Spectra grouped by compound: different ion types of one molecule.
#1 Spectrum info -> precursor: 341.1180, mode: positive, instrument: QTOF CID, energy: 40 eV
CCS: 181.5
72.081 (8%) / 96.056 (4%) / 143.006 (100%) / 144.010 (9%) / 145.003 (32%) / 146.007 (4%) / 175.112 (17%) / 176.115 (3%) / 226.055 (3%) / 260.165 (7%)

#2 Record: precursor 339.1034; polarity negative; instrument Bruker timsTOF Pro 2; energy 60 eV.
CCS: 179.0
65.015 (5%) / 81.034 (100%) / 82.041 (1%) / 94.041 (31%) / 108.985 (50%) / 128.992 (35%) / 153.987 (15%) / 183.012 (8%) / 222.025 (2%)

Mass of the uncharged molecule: 340.1107 from 341.1180 as [M+H]+; 340.1107 from 339.1034 as [M-H]-.
Question: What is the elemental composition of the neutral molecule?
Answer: C15H18ClFN4O2
Question: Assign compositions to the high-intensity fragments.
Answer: from the [M+H]+ precursor, 143.006 C7H5ClF+, 96.056 C4H6N3+, 72.081 C4H10N+
Question: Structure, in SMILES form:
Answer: CC(C)(O)CNC(=O)Nc1ccnn1Cc1ccc(Cl)c(F)c1
